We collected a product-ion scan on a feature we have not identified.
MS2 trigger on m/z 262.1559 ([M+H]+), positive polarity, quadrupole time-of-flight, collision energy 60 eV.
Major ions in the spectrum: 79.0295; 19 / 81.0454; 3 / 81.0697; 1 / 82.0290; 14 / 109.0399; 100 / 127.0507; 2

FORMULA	C14H19N3O2
SMILES	COc1cncc(C(=O)N2CC(C)(C)C2C2CC2)n1
